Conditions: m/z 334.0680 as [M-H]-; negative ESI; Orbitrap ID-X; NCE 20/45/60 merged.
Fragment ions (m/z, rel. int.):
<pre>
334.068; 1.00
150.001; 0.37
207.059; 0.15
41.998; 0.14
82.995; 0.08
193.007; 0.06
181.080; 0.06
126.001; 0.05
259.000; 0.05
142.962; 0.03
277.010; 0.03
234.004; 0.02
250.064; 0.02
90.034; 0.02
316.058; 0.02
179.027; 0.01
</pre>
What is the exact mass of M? 335.0762. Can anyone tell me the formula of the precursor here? C15H16N3O2S2-. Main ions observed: 259.000 C12H7N2OS2-; 207.059 C10H11N2OS-; 193.007 C8H5N2O2S-; 181.080 C9H13N2S-; 150.001 C7H4NOS-; 126.001 C5H4NOS-; 82.995 C4H3S-; 41.998 CNO-. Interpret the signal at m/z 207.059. C10H11N2OS-. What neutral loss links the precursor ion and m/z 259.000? C3H9NO. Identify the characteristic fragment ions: 41.998 = cyanate. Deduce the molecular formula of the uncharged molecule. C15H17N3O2S2. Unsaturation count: 9. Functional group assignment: amide; tertiary amine; thiophene. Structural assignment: CCN1CCc2c(sc(NC(=O)c3cccs3)c2C(N)=O)C1.
